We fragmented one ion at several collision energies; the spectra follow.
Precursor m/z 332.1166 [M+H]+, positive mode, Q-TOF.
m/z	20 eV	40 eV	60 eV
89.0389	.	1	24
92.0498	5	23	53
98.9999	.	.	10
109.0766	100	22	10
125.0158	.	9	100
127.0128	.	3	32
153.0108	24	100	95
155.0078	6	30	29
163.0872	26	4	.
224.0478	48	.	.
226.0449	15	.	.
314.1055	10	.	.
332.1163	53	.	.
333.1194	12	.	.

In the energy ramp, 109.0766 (C6H9N2+) starts as the base peak and 125.0158 (C7H6Cl+) ends as it.
1. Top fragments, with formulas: 224.0478 C11H11ClNO2+; 163.0872 C9H11N2O+; 153.0108 C8H6ClO+; 125.0158 C7H6Cl+; 109.0766 C6H9N2+; 92.0498 C6H6N+; 89.0389 C7H5+
2. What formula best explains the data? C17H18ClN3O2
3. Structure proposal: Cc1cccc(C(=O)NCCC(=O)NCc2ccccn2)c1Cl
4. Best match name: 3-[(2-chloro-3-methylphenyl)formamido]-N-[(pyridin-2-yl)methyl]propanamide
